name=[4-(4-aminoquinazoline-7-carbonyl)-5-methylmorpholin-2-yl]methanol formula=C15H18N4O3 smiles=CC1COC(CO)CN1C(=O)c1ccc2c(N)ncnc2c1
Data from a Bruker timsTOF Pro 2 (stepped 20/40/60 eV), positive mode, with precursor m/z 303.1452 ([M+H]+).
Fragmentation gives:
x=90.0344 y=37,
x=117.0455 y=195,
x=144.0565 y=137 (C8H6N3+),
x=145.0638 y=132,
x=172.0514 y=371 (C9H6N3O+),
x=174.0672 y=40 (C9H8N3O+),
x=303.1467 y=999 (C15H19N4O3+)
CCS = 172.7
